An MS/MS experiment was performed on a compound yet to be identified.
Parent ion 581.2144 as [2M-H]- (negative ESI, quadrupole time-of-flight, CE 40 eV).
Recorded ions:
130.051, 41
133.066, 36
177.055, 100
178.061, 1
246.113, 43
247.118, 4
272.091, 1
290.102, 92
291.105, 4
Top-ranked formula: C15H17NO5
Functional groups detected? carboxylic acid, amide, benzene ring, morpholine
Assigned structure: O=C(O)C1COCCN1C(=O)C1CCOc2ccccc21
